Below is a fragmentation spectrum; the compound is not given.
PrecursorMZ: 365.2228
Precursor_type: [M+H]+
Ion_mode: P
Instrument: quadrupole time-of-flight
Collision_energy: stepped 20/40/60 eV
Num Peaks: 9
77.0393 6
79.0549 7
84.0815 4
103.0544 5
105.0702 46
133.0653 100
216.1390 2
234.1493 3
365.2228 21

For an [M+H]+ ion, the uncharged species has mass 365.2228 - 1.0073 = 364.2155 Da.
35 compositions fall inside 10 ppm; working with C23H28N2O2 (+1.2 ppm; RDBE 11).
Consistent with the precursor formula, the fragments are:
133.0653 C9H9O+, loss of C14H20N2O
105.0702 C8H9+, loss of C15H20N2O2
103.0544 C8H7+, loss of C15H22N2O2
84.0815 C5H10N+, loss of C18H19NO2
77.0393 C6H5+, loss of C17H24N2O2; phenyl
Fragments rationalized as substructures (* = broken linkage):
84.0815 *N1CCC(*)(C)C1
Pretty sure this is N-[1-(2,3-dimethylbenzoyl)-3-methylpyrrolidin-3-yl]-2,3-dimethylbenzamide, C23H28N2O2, SMILES Cc1cccc(C(=O)NC2(C)CCN(C(=O)c3cccc(C)c3C)C2)c1C.
